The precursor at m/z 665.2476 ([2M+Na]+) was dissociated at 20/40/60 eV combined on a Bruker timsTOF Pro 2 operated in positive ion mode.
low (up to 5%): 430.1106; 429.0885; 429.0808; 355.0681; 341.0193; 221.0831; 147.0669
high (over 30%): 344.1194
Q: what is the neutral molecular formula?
C16H17F2N3O2
